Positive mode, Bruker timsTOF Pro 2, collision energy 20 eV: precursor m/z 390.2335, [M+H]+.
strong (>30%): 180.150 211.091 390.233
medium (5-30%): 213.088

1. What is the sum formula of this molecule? C20H31N5OS
2. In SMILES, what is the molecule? CCn1cc(C2CCN(C(=O)NCCc3csc(C(C)(C)C)n3)CC2)cn1
